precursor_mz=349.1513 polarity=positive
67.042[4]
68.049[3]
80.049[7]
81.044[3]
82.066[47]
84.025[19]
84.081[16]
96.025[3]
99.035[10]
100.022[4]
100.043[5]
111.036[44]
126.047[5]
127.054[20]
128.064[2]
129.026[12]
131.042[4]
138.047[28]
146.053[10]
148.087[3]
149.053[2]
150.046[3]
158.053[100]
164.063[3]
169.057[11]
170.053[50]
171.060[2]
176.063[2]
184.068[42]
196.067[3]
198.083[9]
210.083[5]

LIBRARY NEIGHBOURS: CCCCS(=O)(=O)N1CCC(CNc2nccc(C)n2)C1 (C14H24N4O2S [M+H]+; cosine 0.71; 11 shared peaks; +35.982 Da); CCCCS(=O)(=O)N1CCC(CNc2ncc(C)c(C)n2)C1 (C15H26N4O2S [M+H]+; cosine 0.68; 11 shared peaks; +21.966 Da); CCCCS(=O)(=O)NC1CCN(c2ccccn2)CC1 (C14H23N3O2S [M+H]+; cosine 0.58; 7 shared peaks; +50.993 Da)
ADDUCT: [M+H]+
NEUTRAL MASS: 348.1432
FORMULA: C14H22F2N4O2S
FRAGMENTS: 184.068 C8H8F2N3+; 170.053 C7H6F2N3+; 169.057 C8H7F2N2+; 158.053 C6H6F2N3+; 138.047 C6H5FN3+; 129.026 C5H3F2N2+; 84.081 C5H10N+; 82.066 C5H8N+
RDBE: 5
NAME: N-{[1-(butane-1-sulfonyl)pyrrolidin-3-yl]methyl}-4-(difluoromethyl)pyrimidin-2-amine
SMILES: CCCCS(=O)(=O)N1CCC(CNc2nccc(C(F)F)n2)C1
INSTRUMENT: Bruker timsTOF Pro 2
COLLISION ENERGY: 60 eV
CCS: 177.3
